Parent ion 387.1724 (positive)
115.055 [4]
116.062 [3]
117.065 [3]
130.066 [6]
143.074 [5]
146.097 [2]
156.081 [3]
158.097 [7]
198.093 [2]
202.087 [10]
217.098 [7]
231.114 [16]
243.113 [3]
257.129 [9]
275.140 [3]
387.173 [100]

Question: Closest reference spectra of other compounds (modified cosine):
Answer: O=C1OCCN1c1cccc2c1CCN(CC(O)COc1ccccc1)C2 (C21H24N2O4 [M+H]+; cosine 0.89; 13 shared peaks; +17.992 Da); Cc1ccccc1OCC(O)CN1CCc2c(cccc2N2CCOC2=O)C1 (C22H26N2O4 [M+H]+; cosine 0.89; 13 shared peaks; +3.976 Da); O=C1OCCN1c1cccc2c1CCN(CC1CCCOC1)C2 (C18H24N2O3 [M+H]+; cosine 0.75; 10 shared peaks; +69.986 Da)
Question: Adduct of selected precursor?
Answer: [M+H]+
Question: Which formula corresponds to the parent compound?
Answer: C21H23FN2O4
Question: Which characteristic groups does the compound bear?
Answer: alcohol; tertiary amine; carbamate; benzene ring; aryl fluoride
Question: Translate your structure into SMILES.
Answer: O=C1OCCN1c1cccc2c1CCN(CC(O)COc1ccc(F)cc1)C2
Question: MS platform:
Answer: Bruker timsTOF Pro 2
Question: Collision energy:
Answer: 20/40/60 eV combined
Question: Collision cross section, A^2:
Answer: 190.5
